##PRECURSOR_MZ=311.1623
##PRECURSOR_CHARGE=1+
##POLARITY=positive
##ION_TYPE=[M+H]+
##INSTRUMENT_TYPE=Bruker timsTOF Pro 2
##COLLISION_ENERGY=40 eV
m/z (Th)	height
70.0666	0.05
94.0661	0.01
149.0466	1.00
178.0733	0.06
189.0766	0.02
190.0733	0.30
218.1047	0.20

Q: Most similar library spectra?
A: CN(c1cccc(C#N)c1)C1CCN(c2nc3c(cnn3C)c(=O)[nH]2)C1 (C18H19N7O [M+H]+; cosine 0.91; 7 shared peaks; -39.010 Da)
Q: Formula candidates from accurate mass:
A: C13H27O6P (+1.6 ppm), C18H21F3O (+1.8 ppm), C16H18N6O (+2.6 ppm), C12H23FN2O6 (+3.3 ppm), C11H18F4N6 (+6.8 ppm); 33 CHNOPSFCl formulas within 10 ppm
Q: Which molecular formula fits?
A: C16H18N6O
Q: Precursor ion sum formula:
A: C16H19N6O+
Q: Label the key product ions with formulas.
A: 218.1047 C10H12N5O+; 190.0733 C8H8N5O+; 178.0733 C7H8N5O+; 149.0466 C6H5N4O+; 70.0666 C4H8N+
Q: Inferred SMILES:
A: Cn1ncc2c(=O)[nH]c(N3CCC(Nc4ccccc4)C3)nc21
